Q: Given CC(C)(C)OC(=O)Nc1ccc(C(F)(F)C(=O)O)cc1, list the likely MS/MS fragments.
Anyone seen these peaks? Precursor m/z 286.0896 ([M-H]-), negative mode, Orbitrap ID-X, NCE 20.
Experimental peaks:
107.038	12
141.040	6
242.100	100
286.091	8
